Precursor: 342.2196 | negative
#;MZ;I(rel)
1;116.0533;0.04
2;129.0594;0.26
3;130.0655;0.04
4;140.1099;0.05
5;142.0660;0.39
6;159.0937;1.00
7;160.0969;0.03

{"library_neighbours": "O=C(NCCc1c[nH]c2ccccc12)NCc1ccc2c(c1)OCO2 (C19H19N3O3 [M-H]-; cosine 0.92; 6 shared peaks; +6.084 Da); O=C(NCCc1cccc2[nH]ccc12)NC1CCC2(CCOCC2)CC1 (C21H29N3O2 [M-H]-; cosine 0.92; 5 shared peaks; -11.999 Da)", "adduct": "[M-H]-", "formula": "C20H29N3O2", "precursor_ion": "C20H28N3O2-", "fragments": "159.0937 C10H11N2-; 142.0660 C10H8N-; 129.0594 C9H7N-", "smiles": "CC(O)(CNC(=O)NCCc1c[nH]c2ccccc12)C1CCCCC1", "instrument": "Bruker timsTOF Pro 2", "collision_energy": "60 eV", "ccs": "181.2"}
